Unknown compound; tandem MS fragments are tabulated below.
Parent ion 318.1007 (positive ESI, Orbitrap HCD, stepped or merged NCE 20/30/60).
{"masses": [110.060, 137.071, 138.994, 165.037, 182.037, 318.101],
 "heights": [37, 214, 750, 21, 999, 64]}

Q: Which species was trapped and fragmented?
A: [M+H]+
Q: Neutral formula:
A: C16H16ClN3O2
Q: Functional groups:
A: amide, benzene ring, pyrimidine, aryl chloride
Q: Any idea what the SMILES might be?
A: O=C(NCCn1cnc(C2CC2)cc1=O)c1ccc(Cl)cc1
